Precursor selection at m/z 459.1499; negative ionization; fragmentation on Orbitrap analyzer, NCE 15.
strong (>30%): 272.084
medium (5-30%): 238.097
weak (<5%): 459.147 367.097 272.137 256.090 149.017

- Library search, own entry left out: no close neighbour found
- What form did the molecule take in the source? [M-H]-
- Monoisotopic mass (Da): 460.1569
- Based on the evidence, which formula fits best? C25H24N4O3S
- Rings/DBs: 16
- Give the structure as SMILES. c1(CN2C(=S)N(c3ccc(OC)cc3)C(=O)C2CC(=O)Nc2cccc(C)c2)ccncc1
